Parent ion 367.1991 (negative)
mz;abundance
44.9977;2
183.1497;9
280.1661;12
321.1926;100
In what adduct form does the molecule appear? [M+HCOO]-
What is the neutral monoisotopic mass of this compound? 322.2005
Which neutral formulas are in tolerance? C16H26N4O3 (+1.3 ppm), C16H34O2S2 (+2.7 ppm), C14H31N2O4P (-3.9 ppm); 9 CHNOPSFCl formulas within 5 ppm
Elemental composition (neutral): C16H26N4O3
Which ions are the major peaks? 321.1926 C16H25N4O3-, 280.1661 C14H22N3O3-, 183.1497 C10H19N2O-
Report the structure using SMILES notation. Cc1noc(C)c1NC(=O)N1CCCC(CNC(=O)C(C)C)C1
Exam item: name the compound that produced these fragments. N-(3,5-dimethyl-1,2-oxazol-4-yl)-3-[(2-methylpropanamido)methyl]piperidine-1-carboxamide
Instrument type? Orbitrap ID-X
Energy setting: 15% (normalized)
